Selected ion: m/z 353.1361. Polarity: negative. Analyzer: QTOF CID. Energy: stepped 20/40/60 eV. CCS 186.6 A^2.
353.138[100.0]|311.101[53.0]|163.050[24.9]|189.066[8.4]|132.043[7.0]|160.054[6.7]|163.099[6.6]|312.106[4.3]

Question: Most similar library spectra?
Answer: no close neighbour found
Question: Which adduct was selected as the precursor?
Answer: [M-H]-
Question: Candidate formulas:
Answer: C17H18N6O3 (-1.9 ppm), C14H24F2N2O4S (+2.5 ppm), C14H27O8P (-2.8 ppm), C22H23FOS (-5.6 ppm), C16H22F4O4 (-5.8 ppm); 74 CHNOPSFCl formulas within 10 ppm
Question: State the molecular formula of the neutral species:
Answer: C17H18N6O3
Question: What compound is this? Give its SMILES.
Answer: Cc1oc2ncn(C)c(=O)c2c1C(=O)Nc1cncnc1N1CCCC1
